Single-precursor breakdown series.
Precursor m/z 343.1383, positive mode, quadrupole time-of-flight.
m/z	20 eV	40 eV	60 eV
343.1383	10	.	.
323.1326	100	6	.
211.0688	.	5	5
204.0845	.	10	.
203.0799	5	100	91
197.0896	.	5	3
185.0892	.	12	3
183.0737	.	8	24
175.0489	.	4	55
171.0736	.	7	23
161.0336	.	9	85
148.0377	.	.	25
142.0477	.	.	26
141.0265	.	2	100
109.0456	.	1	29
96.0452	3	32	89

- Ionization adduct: [M+H]+
- Fragment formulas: 323.1326 C15H17F2N4O2+; 203.0799 C9H10F3N2+; 175.0489 C7H6F3N2+
- Chemical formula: C15H17F3N4O2
- Candidate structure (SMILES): C1CCc2c(c(C(F)(F)F)nn2CC(=O)NCc2cc(C)no2)C1
- Structure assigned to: N-[(3-methyl-1,2-oxazol-5-yl)methyl]-2-[3-(trifluoromethyl)-4,5,6,7-tetrahydro-1H-indazol-1-yl]acetamide
